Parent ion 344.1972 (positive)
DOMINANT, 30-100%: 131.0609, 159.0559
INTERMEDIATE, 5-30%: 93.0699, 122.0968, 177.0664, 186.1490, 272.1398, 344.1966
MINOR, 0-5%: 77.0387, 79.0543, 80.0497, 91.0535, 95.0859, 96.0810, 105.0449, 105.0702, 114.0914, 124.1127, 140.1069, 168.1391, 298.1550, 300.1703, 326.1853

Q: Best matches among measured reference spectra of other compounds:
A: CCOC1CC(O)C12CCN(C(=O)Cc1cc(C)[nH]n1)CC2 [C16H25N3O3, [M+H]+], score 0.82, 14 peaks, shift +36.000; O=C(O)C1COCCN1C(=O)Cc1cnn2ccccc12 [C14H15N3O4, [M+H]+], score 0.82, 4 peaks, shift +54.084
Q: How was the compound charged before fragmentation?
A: [M+H]+
Q: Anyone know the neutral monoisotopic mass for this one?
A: 343.1896
Q: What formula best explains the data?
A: C19H25N3O3
Q: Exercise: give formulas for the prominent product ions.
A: 272.1398 C15H18N3O2+; 186.1490 C10H20NO2+; 159.0559 C9H7N2O+; 131.0609 C8H7N2+; 122.0968 C8H12N+
Q: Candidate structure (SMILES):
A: CCOC1CC(O)C12CCN(C(=O)Cc1cn3ccccc3n1)CC2
Q: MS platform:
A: Bruker timsTOF Pro 2
Q: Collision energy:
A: 40 eV
Q: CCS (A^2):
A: 188.5
